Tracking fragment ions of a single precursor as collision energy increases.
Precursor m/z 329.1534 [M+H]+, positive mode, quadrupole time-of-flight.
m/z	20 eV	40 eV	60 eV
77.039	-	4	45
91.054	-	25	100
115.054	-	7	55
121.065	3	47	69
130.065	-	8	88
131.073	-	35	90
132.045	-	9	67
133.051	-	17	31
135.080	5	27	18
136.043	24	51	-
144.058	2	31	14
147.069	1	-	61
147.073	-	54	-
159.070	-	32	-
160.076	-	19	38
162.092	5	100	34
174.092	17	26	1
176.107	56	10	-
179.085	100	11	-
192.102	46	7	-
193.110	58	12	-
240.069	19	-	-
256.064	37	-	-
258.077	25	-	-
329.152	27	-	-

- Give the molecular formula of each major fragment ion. 256.064 C11H14NO4S+, 240.069 C11H14NO3S+, 193.110 C11H15NO2+, 192.102 C11H14NO2+, 176.107 C11H14NO+, 174.092 C11H12NO+, 162.092 C10H12NO+, 160.076 C10H10NO+
- Candidate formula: C15H24N2O4S
- What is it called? N,N-diethyl-2-(3-methoxyphenyl)morpholine-4-sulfonamide
- SMILES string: CCN(CC)S(=O)(=O)N1CCOC(c2cccc(OC)c2)C1
